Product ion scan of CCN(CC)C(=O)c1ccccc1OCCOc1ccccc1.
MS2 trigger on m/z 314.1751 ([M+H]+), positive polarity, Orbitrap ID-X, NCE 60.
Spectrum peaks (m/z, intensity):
mz:
121.0653, 121.0290, 119.0497, 100.1124, 95.0495, 93.0702, 91.0545
Height:
10, 16, 18, 15, 100, 15, 64
